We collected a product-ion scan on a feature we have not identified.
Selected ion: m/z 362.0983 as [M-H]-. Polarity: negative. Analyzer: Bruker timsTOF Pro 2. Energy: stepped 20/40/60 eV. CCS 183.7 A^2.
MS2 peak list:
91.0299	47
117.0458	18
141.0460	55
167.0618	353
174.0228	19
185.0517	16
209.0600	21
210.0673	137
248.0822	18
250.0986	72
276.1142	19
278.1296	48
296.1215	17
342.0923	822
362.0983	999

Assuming [M-H]-, what neutral mass results? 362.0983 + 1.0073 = 363.1056 Da.
Formula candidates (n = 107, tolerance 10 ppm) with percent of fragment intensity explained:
C17H18FN3O3S +0.8 ppm, 100%
C13H22F4NO2PS +3.0 ppm, 99%
C11H19FN7O2PS +3.6 ppm, 100%
Fragment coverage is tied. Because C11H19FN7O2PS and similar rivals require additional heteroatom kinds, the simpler C17H18FN3O3S is chosen (+0.8 ppm; RDBE 10).
Breaking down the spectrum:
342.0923 C17H16N3O3S-, loss of hydrogen fluoride (FH)
250.0986 C15H12N3O-, loss of C2H5FO2S
210.0673 C12H8N3O-, loss of C5H9FO2S
167.0618 C11H7N2-, loss of C6H10FNO3S
141.0460 C9H5N2-, loss of C8H12FNO3S
Fragments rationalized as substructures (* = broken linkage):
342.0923 *c1ccccc1Nc1ncccc1C(=O)NCC1CCS(=O)(=O)C1
210.0673 *NC(=O)c1cccnc1Nc1ccccc1*
167.0618 *c1ccccc1Nc1ncccc1*
Our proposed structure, C(NC(=O)c1cccnc1Nc1ccccc1F)C1CCS(=O)(=O)C1, matches the formula C17H18FN3O3S.
